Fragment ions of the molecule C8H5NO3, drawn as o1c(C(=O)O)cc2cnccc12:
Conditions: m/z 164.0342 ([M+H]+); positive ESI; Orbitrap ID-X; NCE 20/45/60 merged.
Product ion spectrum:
BEGIN PEAKS
* 65.038 ... 0.32
* 78.034 ... 0.04
* 92.049 ... 0.19
* 120.044 ... 0.43
* 164.034 ... 1.00
END PEAKS
